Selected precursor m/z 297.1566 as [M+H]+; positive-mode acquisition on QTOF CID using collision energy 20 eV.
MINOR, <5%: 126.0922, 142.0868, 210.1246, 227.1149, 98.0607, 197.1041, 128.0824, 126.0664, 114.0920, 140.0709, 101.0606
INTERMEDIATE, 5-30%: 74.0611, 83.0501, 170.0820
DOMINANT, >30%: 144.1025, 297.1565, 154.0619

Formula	C13H20N4O4
Precursor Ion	C13H21N4O4+
Fragments	154.0619 C6H8N3O2+, 144.1025 C7H14NO2+, 74.0611 C3H8NO+
Smiles	COc1nn(C)cc1NC(=O)N1CCOC2(CCOC2)C1
